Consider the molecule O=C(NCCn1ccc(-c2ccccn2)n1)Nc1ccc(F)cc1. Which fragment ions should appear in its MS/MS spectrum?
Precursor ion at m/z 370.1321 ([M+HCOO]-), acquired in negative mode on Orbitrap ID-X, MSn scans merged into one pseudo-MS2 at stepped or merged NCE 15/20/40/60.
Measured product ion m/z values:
(41.998, 2%) = CNO-,(44.998, 6%),(90.035, 6%) = C6H4N-,(110.041, 100%) = C6H5FN-,(116.051, 3%),
(144.057, 62%) = C8H6N3-,(179.062, 11%) = C9H8FN2O-,(324.126, 55%) = C17H15FN5O-
